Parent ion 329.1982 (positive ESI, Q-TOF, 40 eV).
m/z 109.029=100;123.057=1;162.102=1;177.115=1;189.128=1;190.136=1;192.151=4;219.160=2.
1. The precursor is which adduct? [M+H]+
2. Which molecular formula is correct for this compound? C18H24N4O2
3. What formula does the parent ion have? C18H25N4O2+
4. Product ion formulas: 192.151 C11H18N3+, 109.029 C6H5O2+
5. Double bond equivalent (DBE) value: 9
6. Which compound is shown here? 5-[(3R,4R)-4-cyclopropyl-1-(4-methylfuran-3-carbonyl)pyrrolidin-3-yl]-3-(propan-2-yl)-1H-1,2,4-triazole
7. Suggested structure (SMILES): Cc1cocc1C(=O)N1CC(c2nc(C(C)C)n[nH]2)C(C2CC2)C1
